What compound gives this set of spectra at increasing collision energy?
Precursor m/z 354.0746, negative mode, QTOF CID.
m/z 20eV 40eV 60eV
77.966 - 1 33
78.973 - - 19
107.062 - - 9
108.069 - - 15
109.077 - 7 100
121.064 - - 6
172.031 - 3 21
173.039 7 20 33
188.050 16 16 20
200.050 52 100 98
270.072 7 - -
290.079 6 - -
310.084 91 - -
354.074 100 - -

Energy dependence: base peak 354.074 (C12H15F3N3O4S-) at low CE -> 109.077 (C6H9N2-) at high CE.
adduct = [M-H]-
fragments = 310.084 C11H15F3N3O2S-, 200.050 C7H10N3O2S-, 188.050 C6H10N3O2S-, 173.039 C6H9N2O2S-, 109.077 C6H9N2-, 78.973 HNO2S-, 77.966 NO2S-
formula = C12H16F3N3O4S
smiles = Cc1nn(C)c(C)c1S(=O)(=O)N1CC(C(=O)O)C(C(F)(F)F)C1
